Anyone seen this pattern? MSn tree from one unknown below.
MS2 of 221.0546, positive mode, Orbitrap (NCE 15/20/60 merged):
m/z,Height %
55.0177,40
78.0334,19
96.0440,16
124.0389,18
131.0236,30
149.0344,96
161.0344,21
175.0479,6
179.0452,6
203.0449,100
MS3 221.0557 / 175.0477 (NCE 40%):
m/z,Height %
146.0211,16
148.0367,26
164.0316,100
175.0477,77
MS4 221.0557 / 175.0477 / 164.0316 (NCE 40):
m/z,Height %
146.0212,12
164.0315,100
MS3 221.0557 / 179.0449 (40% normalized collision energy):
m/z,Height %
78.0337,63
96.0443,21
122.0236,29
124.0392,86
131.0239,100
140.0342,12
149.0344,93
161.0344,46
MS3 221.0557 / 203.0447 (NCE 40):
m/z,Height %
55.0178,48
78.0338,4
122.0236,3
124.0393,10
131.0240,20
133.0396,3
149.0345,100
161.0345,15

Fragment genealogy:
C10H9N2O4+, minus C2H2O gives C8H7N2O3+
C10H9N2O4+, minus H2O gives C10H7N2O3+
1. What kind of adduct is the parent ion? [M+H]+
2. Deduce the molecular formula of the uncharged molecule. C10H8N2O4
3. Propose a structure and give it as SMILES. O=C(O)CCN1C(=O)c2cccnc2C1=O
